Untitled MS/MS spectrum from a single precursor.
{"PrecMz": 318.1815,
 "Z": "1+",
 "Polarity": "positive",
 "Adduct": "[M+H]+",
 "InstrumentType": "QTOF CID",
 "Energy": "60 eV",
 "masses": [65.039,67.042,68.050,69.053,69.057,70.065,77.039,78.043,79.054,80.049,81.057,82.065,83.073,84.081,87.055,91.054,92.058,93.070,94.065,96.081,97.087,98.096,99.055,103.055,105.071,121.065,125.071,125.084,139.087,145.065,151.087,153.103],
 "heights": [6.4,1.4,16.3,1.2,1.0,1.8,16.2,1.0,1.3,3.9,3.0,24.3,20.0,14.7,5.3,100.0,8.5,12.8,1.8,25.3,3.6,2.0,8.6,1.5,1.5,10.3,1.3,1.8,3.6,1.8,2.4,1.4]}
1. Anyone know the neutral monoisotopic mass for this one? 317.1739
2. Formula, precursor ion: C17H24N3O3+
3. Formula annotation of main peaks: 96.081 C6H10N+, 93.070 C7H9+, 91.054 C7H7+, 84.081 C5H10N+, 83.073 C5H9N+, 82.065 C5H8N+, 77.039 C6H5+, 68.050 C4H6N+
4. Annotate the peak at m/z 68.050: C4H6N+
5. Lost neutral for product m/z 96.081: C11H14N2O3
6. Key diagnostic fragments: 84.081 = tetrahydropyridinium (piperidine type); 77.039 = phenyl
7. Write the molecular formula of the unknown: C17H23N3O3
8. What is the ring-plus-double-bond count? 8
9. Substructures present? amide, urea, benzene ring, piperidine
10. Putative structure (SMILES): Cc1ccc(OCC(=O)N2CCCC(N3CCNC3=O)C2)cc1
